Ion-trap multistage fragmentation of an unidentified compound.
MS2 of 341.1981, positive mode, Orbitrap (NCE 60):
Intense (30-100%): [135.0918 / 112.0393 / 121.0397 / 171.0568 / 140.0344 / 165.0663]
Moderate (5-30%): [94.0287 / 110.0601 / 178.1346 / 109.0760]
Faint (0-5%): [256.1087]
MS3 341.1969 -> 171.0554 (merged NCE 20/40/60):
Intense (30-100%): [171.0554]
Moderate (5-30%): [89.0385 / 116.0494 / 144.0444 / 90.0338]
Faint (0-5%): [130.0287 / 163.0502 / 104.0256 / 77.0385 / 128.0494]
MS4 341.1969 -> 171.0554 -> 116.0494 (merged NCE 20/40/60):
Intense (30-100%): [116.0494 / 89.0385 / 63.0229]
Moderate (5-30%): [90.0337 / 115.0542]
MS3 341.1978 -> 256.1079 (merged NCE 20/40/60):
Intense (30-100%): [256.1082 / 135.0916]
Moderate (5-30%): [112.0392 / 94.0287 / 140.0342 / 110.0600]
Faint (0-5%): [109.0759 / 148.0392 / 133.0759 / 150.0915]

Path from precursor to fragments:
C19H25N4O2+ -(C9H18N2O)-> C10H7N2O+ -(C2HNO)-> C8H6N+
{"adduct": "[M+H]+", "formula": "C19H24N4O2", "smiles": "Cc1ccnc(N2CCN(C(=O)c3cccc(OC(C)C)n3)CC2)c1"}
